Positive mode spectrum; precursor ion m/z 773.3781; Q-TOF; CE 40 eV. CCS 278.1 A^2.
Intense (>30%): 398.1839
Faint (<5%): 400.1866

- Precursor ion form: [2M+Na]+
- Exact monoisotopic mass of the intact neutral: 375.1947
- Which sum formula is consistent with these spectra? C23H25N3O2
- Main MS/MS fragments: 398.1839 C23H25N3NaO2+
